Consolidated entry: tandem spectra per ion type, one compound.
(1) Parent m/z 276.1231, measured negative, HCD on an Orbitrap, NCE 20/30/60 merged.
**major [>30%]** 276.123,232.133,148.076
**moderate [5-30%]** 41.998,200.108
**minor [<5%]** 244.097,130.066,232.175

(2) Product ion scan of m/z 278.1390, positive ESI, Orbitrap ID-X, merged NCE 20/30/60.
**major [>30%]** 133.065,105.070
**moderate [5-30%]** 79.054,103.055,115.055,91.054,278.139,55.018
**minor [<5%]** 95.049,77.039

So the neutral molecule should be 277.1304 from 276.1231 as [M-H]-, 277.1317 from 278.1390 as [M+H]+.
- Formula: C15H19NO4
- Annotated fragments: from the [M+H]+ precursor, 133.065 C9H9O+, 115.055 C9H7+, 105.070 C8H9+, 103.055 C8H7+, 79.054 C6H7+
- Candidate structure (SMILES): CCc1ccccc1C(=O)N1CCC(OC)(C(=O)O)C1
